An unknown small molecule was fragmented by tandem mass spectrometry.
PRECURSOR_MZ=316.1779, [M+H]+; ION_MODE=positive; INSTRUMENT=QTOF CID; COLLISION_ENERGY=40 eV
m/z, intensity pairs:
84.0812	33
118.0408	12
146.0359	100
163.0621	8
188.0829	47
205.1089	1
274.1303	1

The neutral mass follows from [M+H]+ as 316.1779 - 1.0073 = 315.1706 Da.
The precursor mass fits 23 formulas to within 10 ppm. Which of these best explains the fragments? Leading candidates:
C13H22FN5O3 -0.1 ppm, 99%
C14H26N3O3P -1.8 ppm, 100%
C16H21N5O2 +3.5 ppm, 100%
Parsimony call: C16H21N5O2 (+3.5 ppm, RDBE 9) beats C14H26N3O3P, which covers the fragments equally but needs more heteroatom kinds.
Working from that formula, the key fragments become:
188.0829 C10H10N3O+, loss of C6H12N2O
163.0621 C7H7N4O+, loss of C9H15NO
146.0359 C7H4N3O+, loss of C9H18N2O
118.0408 C6H4N3+, loss of C10H18N2O2
84.0812 C5H10N+, loss of C11H12N4O2
For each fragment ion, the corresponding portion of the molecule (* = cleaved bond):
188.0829 *C(=O)c1cnc2c(cnn2C(C)C)c1
163.0621 *NC(=O)c1cnc2c(cnn2*)c1
146.0359 *C(=O)c1cnc2c(cnn2*)c1
118.0408 *c1cnc2c(cnn2*)c1
Answer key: N-(2-oxoazepan-3-yl)-1-(propan-2-yl)-1H-pyrazolo[3,4-b]pyridine-5-carboxamide (C16H21N5O2); SMILES CC(C)n1ncc2cc(C(=O)NC3CCCCNC3=O)cnc21
